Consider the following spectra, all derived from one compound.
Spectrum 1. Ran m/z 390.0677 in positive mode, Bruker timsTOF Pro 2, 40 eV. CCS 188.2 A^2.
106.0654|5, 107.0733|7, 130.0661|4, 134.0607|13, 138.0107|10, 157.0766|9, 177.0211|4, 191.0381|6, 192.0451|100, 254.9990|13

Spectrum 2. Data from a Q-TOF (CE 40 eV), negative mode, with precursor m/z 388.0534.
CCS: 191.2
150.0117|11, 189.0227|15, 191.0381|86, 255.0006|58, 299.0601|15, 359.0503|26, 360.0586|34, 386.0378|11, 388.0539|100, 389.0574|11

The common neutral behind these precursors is 389.0604 from 390.0677 as [M+H]+; 389.0607 from 388.0534 as [M-H]-.
Question: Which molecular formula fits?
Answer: C18H16ClN3O3S
Question: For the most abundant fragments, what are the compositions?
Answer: from the [M-H]- precursor, 360.0586 C17H15ClN3O2S-; 359.0503 C17H14ClN3O2S-; 191.0381 C10H8ClN2-; 189.0227 C10H6ClN2-
Question: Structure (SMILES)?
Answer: Cc1c(S(=O)(=O)Nc2ccc3c(c2)COC3)cnn1-c1ccccc1Cl
